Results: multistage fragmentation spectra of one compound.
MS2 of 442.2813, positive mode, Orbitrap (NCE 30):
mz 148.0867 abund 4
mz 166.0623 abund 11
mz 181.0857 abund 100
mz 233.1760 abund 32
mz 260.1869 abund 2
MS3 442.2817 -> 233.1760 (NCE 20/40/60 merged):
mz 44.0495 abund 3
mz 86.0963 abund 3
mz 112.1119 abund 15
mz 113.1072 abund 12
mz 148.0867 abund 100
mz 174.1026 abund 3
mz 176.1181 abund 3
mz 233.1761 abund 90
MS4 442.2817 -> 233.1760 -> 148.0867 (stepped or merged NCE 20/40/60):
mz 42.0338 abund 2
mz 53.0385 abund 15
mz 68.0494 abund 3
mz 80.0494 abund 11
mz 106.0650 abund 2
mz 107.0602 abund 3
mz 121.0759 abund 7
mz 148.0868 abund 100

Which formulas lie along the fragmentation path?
C24H36N5O3+ -(C11H15NO3)-> C13H21N4+ -(C5H11N)-> C8H10N3+
Q: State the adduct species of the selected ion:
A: [M+H]+
Q: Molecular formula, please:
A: C24H35N5O3
Q: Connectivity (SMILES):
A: C1CN(c2ncc3c(n2)CCN(Cc2ccc(OC)c(OC)c2OC)C3)CCN1CCC
Q: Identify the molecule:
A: 1-PROPYL-4-{6-[(2,3,4-TRIMETHOXYPHENYL)METHYL]-5H,6H,7H,8H-PYRIDO[4,3-D]PYRIMIDIN-2-YL}PIPERAZINE
